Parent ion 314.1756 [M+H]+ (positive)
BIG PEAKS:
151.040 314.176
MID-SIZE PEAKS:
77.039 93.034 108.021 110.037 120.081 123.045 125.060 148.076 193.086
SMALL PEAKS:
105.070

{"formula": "C19H23NO3", "fragments": "193.086 C11H13O3+; 151.040 C8H7O3+; 125.060 C7H9O2+; 123.045 C7H7O2+; 120.081 C8H10N+", "diagnostic_ions": "77.039 = phenyl", "smiles": "CCCOc1ccc(C(=O)Nc2ccc(C)cc2C)cc1OC", "instrument": "Bruker timsTOF Pro 2", "collision_energy": "stepped 20/40/60 eV", "ccs": "183.3"}
